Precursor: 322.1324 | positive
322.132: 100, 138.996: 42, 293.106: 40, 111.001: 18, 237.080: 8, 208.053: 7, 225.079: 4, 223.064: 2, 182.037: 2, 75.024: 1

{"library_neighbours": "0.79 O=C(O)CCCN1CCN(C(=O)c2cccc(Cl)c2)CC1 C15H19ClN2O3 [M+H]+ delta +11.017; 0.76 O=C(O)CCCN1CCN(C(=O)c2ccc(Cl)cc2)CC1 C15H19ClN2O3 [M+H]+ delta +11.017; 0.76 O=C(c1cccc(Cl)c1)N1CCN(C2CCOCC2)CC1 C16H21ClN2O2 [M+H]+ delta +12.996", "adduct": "[M+H]+", "formula": "C16H20ClN3O2", "precursor_ion": "C16H21ClN3O2+", "fragments": "293.106 C15H18ClN2O2+, 237.080 C12H14ClN2O+, 208.053 C11H11ClNO+, 138.996 C7H4ClO+, 111.001 C6H4Cl+", "smiles": "CC1(C(=O)N2CCN(C(=O)c3cccc(Cl)c3)CC2)CNC1", "name": "1-(3-chlorobenzoyl)-4-(3-methylazetidine-3-carbonyl)piperazine", "instrument": "Bruker timsTOF Pro 2", "collision_energy": "stepped 20/40/60 eV", "ccs": "174.0"}
